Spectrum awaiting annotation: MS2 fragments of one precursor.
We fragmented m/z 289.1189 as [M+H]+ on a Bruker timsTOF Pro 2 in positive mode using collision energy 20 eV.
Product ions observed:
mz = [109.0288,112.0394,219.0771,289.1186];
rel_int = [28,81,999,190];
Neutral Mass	288.1110
Precursor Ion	C15H17N2O4+
Fragments	219.0771 C11H11N2O3+; 112.0394 C5H6NO2+
Formula	C15H16N2O4
Rdbe	9
Groups	amide; pyridine; furan
Smiles	Cc1occc1C(=O)Nc1ccnc(OC2CCOC2)c1
